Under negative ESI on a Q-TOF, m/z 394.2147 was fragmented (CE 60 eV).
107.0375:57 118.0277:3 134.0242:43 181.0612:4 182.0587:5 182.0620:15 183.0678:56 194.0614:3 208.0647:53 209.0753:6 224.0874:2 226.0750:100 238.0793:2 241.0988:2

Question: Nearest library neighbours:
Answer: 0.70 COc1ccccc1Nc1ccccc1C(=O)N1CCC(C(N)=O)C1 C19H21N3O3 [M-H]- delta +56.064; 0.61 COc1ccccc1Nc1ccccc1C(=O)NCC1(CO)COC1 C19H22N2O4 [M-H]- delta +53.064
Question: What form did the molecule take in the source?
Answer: [M-H]-
Question: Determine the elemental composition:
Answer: C23H29N3O3
Question: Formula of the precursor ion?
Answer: C23H28N3O3-
Question: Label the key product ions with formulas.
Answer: 226.0750 C13H10N2O2-, 208.0647 C13H8N2O-, 183.0678 C12H9NO-, 182.0620 C12H8NO-, 107.0375 C6H5NO-
Question: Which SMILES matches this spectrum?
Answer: COc1ccc(Nc2ccccc2C(=O)NCCC(=O)N2CCCCCC2)cc1
